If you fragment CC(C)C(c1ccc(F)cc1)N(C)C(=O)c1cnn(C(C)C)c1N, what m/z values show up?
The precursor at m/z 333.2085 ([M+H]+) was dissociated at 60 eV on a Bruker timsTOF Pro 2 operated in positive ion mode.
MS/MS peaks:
strong: 109.0455 [C7H6F+]
medium: 123.0628 [C8H8F+], 110.0357 [C4H4N3O+], 83.0300
weak: 103.0549
Collision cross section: 185.8
